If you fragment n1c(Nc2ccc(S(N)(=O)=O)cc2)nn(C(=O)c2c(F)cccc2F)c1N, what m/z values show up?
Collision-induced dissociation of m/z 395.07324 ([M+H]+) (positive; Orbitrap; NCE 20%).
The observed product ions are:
141.01472 ... 100 = C7H3F2O+
174.07782 ... 11 = C8H8N5+
238.03984 ... 3 = C8H8N5O2S+
395.07404 ... 5 = C15H13F2N6O3S+
